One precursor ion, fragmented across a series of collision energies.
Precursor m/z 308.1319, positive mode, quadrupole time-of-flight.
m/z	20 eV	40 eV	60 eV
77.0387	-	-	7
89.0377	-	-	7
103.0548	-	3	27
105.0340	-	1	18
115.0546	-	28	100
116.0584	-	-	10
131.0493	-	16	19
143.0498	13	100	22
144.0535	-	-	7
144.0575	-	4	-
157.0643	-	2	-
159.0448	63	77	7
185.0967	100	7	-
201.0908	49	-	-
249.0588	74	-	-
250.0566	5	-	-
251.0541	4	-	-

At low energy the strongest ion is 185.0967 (C13H13O+), but at high energy 115.0546 (C9H7+) outgrows it.
Adduct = [M+H]+
Fragments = 249.0588 C13H13O3S+, 185.0967 C13H13O+, 143.0498 C10H7O+, 115.0546 C9H7+
Formula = C16H21NO3S
Smiles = CCCOc1ccc(S(=O)(=O)NC(C)C)c2ccccc12
